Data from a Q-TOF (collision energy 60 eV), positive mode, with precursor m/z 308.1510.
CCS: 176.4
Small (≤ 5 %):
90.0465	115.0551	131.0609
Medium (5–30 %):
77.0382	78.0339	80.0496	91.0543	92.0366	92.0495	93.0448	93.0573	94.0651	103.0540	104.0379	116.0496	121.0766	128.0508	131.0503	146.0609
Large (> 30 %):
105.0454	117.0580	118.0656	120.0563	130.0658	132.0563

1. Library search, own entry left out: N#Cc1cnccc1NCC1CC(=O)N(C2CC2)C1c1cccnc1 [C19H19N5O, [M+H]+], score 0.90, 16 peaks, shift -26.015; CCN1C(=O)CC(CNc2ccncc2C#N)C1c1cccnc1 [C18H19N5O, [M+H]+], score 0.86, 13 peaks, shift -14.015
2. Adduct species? [M+H]+
3. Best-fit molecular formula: C17H17N5O
4. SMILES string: C1(CNc2ccncc2C#N)CC(=O)N(C)C1c1cccnc1
